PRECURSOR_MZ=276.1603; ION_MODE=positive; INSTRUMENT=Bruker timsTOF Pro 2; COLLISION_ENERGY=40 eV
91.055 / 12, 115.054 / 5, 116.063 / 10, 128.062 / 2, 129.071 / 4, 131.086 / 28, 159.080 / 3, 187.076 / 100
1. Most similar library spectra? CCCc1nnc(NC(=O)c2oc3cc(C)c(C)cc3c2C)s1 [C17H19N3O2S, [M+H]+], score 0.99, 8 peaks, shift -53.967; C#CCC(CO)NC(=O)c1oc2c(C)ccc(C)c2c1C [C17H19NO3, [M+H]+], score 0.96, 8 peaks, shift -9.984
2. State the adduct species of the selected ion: [M+H]+
3. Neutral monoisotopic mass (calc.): 275.1521
4. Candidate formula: C16H21NO3
5. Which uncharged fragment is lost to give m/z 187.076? C4H11NO
6. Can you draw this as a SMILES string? CCC(O)CNC(=O)c1oc2c(C)ccc(C)c2c1C
